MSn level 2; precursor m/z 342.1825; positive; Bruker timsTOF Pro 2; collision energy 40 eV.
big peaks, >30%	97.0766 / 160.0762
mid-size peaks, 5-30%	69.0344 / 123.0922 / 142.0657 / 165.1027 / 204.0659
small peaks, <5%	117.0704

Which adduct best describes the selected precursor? [M+H]+
Provide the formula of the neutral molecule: C19H23N3O3
State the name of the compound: 2-[3-(3,5-dimethyl-1H-pyrazol-1-yl)butanoyl]-1,2,3,4-tetrahydroisoquinoline-8-carboxylic acid
2D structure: Cc1cc(C)n(C(C)CC(=O)N2CCc3cccc(C(=O)O)c3C2)n1
